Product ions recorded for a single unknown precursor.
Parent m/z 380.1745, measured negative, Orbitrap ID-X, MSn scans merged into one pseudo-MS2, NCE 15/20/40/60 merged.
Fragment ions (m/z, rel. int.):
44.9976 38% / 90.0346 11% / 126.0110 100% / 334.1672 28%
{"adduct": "[M+HCOO]-", "neutral_mass": "335.1764", "precursor_ion": "C19H27ClN3O3-", "fragments": "126.0110 C6H5ClN-; 90.0346 C6H4N-", "formula": "C18H26ClN3O", "smiles": "O=C(NCC1CCN(C2CCCC2)CC1)Nc1ccccc1Cl"}
